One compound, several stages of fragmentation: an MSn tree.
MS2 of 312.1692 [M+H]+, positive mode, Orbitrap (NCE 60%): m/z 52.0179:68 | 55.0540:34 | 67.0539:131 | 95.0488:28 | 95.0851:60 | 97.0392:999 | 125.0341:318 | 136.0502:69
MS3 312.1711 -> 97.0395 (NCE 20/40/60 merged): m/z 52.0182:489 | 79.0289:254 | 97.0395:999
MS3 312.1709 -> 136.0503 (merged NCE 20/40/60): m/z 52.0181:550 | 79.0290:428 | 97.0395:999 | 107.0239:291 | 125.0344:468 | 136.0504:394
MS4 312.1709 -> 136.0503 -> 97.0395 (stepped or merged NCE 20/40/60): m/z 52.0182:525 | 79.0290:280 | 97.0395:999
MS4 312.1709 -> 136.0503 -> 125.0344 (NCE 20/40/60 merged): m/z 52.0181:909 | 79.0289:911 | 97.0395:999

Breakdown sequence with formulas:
C18H22N3O2+ -(C12H16O)-> C6H6N3O+ -(C2HN)-> C4H5N2O+
Q: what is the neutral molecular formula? C18H21N3O2. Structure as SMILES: O=C(c1cnccn1)N1CCC(CCOc2ccccc2)CC1. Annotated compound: 2-[4-(2-PHENOXYETHYL)PIPERIDINE-1-CARBONYL]PYRAZINE.
